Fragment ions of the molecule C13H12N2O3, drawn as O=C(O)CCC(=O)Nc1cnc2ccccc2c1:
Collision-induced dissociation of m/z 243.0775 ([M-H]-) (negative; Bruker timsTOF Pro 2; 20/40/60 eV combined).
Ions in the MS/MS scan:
+++ [over 30%]	143.062
++ [5 to 30%]	99.009	116.051	199.088
+ [up to 5%]	225.066
